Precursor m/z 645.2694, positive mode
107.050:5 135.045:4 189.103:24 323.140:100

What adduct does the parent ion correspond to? [2M+H]+
Q: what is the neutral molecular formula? C19H18N2O3
Structure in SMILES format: Cc1coc(-c2ccc(C)c(NC(=O)Cc3ccccc3O)c2)n1
Give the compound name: 2-(2-hydroxyphenyl)-N-[2-methyl-5-(4-methyl-1,3-oxazol-2-yl)phenyl]acetamide
Instrument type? Bruker timsTOF Pro 2
Energy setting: 20/40/60 eV combined
Collision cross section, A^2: 237.0
